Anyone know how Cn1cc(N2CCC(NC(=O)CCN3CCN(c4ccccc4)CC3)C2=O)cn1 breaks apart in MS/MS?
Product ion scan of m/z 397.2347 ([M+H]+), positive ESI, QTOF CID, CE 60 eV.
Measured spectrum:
**MINOR [below 5%]** 117.0576 118.0649 145.0772 147.0922 159.0925 173.1078 174.1158
**MODERATE [5-30%]** 70.0661 77.0394 175.1237
**MAJOR [above 30% of base peak]** 104.0505 132.0816 160.1002
CCS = 193.2
